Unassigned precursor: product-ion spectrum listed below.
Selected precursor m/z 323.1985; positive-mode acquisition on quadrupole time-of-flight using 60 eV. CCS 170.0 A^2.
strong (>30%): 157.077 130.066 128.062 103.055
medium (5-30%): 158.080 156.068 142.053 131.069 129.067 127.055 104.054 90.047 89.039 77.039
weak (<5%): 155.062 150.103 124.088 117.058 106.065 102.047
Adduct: [M+H]+
Neutral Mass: 322.1906
Precursor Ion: C18H23N6+
Fragments: 157.077 C10H9N2+, 130.066 C9H8N+, 128.062 C10H8+, 127.055 C10H7+, 103.055 C8H7+, 90.047 C7H6+, 89.039 C7H5+, 77.039 C6H5+
Diagnostic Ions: 77.039 = phenyl
Formula: C18H22N6
Rdbe: 11
Groups: secondary amine, benzene ring, pyrazole
Smiles: CCc1nc2n(n1)CC(NCc1ccc(-n3cccn3)cc1)CC2
